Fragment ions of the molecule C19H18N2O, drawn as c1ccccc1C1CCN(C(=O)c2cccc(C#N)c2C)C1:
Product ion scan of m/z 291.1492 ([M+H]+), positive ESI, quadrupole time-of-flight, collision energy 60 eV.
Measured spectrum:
77.0393	3
89.0391	74
91.0547	38
103.0546	5
115.0548	10
116.0500	100
128.0622	4
129.0701	3
144.0448	17
CCS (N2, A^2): 173.8
